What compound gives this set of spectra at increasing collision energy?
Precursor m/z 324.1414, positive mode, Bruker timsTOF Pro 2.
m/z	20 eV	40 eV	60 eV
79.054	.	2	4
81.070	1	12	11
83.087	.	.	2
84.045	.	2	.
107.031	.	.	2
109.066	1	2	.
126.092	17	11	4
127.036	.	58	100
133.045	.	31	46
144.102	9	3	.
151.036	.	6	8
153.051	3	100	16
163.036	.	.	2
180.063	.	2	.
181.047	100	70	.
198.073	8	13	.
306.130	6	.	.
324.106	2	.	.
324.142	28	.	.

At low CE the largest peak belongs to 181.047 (C10H7F2O+); by high CE, 127.036 (C7H5F2+) is largest.
ADDUCT: [M+H]+
FRAGMENTS: 198.073 C10H10F2NO+; 181.047 C10H7F2O+; 153.051 C9H7F2+; 133.045 C9H6F+; 127.036 C7H5F2+; 126.092 C7H12NO+; 81.070 C6H9+
FORMULA: C17H19F2NO3
NAME: 4-[2-(2,6-difluorophenyl)cyclopropaneamido]cyclohexane-1-carboxylic acid
SMILES: O=C(O)C1CCC(NC(=O)C2CC2c2c(F)cccc2F)CC1
